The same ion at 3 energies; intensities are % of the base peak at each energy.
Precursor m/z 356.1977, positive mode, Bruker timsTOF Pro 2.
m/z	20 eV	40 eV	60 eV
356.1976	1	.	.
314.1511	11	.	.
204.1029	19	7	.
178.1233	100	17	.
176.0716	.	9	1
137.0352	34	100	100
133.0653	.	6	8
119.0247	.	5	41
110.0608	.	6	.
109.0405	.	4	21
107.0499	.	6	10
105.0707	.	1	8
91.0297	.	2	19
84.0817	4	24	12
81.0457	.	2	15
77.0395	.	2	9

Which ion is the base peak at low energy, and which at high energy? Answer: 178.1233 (C11H16NO+) and 137.0352 (C6H5N2O2+), respectively.
Question: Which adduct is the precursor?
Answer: [M+H]+
Question: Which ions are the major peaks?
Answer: 314.1511 C17H20N3O3+; 204.1029 C12H14NO2+; 178.1233 C11H16NO+; 137.0352 C6H5N2O2+; 119.0247 C6H3N2O+; 109.0405 C5H5N2O+; 107.0499 C7H7O+; 91.0297 C5H3N2+
Question: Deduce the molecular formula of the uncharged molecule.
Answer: C20H25N3O3
Question: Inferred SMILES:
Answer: CC(C)Oc1ncccc1NC(=O)N1CCC(Oc2ccccc2)CC1
